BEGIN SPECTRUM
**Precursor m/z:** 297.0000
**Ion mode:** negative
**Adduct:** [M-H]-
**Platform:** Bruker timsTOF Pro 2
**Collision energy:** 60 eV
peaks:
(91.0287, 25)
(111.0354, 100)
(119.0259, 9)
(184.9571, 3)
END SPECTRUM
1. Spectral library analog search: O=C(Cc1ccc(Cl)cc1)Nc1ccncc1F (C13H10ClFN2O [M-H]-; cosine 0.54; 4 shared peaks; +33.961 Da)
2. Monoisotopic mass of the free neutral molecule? 298.0076
3. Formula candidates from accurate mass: C13H9Cl2FN2O (-1.1 ppm), C9H9F2O7P (+6.3 ppm), C14H12ClFS2 (+6.6 ppm), C7H9F2N4O3PS (-9.5 ppm); 74 CHNOPSFCl formulas within 10 ppm
4. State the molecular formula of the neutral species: C13H9Cl2FN2O
5. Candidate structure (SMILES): O=C(Cc1ccc(Cl)c(Cl)c1)Nc1ccncc1F
